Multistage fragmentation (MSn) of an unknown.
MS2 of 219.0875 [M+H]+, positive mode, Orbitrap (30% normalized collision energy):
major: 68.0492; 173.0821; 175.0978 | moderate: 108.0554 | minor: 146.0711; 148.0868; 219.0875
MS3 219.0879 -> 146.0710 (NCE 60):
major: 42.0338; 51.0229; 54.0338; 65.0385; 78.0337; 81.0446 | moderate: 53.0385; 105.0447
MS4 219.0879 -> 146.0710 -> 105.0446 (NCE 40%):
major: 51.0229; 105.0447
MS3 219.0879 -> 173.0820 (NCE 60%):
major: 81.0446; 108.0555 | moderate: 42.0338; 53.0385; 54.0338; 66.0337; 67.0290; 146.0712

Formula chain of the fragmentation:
C10H11N4O2+ -(CH2O2)-> C9H9N4+
{"formula": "C10H10N4O2", "smiles": "Cc1cnc(-c2ccn(C)n2)nc1C(=O)O"}
